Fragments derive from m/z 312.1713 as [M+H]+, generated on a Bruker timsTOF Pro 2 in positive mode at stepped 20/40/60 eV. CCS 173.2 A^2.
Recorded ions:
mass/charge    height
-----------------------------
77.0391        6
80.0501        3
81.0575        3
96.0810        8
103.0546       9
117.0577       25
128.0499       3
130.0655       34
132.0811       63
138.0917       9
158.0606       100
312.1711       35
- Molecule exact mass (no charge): 311.1634
- Which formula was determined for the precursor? C18H22N3O2+
- Peak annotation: 158.0606 C10H8NO+; 138.0917 C8H12NO+; 132.0811 C9H10N+; 130.0655 C9H8N+; 117.0577 C8H7N+
- Fragment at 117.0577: C8H7N+
- Loss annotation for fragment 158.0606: C8H14N2O
- From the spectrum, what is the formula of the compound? C18H21N3O2
- Rings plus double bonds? 10
- Which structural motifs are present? amide, pyridine
- Elucidated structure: Cc1noc(C)c1C(C)CNC(=O)c1cc2c(C)cccn2c1
